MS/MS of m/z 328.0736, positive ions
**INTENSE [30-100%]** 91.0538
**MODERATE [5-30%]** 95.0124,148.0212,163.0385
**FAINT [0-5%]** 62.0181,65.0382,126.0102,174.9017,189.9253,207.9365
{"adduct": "[M+H]+", "formula": "C18H14ClNO3", "fragments": "95.0124 C5H3O2+, 91.0538 C7H7+", "smiles": "o1cccc1C(=O)Nc1cc(Cl)ccc1OCc1ccccc1", "instrument": "Orbitrap ID-X", "collision_energy": "NCE 60%"}
